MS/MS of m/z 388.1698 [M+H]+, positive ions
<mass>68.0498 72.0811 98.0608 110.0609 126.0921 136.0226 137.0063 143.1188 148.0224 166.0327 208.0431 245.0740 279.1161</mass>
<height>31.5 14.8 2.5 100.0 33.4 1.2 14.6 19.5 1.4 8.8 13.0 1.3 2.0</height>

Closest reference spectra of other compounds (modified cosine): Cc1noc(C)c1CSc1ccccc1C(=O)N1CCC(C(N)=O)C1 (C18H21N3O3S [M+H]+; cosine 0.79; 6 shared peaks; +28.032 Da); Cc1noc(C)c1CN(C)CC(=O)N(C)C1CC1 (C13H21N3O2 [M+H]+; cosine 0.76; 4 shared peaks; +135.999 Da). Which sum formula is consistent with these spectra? C20H25N3O3S. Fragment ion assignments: 126.0921 C7H12NO+; 110.0609 C6H8NO+; 68.0498 C4H6N+. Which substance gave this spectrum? 2-{[(3,5-dimethyl-1,2-oxazol-4-yl)methyl]sulfanyl}-N-[3-oxo-3-(pyrrolidin-1-yl)propyl]benzamide. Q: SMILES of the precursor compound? Cc1noc(C)c1CSc1ccccc1C(=O)NCCC(=O)N1CCCC1. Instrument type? Bruker timsTOF Pro 2. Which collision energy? 40 eV. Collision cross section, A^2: 180.8.
